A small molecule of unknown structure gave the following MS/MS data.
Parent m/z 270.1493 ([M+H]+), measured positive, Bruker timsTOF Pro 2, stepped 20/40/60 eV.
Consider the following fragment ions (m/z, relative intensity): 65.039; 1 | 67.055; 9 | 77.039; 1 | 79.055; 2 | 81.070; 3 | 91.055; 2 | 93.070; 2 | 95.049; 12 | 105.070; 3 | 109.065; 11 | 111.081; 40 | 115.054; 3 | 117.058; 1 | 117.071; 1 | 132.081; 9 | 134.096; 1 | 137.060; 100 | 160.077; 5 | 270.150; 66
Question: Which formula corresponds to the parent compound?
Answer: C17H19NO2
Question: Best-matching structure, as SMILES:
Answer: Cc1oc(C)c(C(=O)Nc2ccc3c(c2)CCC3)c1C
